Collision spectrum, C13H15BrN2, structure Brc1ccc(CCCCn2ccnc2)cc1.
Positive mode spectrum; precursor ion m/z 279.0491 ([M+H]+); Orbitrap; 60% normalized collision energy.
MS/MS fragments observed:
strong (>30%): 168.9647 69.0444
medium (5-30%): 90.0461
weak (<5%): 104.0617
